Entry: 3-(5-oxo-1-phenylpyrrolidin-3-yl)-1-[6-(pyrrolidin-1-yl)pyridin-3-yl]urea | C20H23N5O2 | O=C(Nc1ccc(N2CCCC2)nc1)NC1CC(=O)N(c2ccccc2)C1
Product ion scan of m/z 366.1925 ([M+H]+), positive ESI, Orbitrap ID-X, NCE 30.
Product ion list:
strong (>30%): 160.0755 190.0974
medium (5-30%): 207.1240 366.1919
weak (<5%): 164.1182
